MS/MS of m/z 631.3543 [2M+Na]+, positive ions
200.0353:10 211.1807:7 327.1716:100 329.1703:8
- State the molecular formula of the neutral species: C14H28N2O3S
- Product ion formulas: 211.1807 C12H23N2O+, 200.0353 C6H11NNaO3S+
- What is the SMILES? CCS(=O)(=O)CC(C)NC(=O)N1CCC(C(C)C)CC1
- Which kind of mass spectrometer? Bruker timsTOF Pro 2
- Which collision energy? 20/40/60 eV combined
- Collision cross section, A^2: 254.4
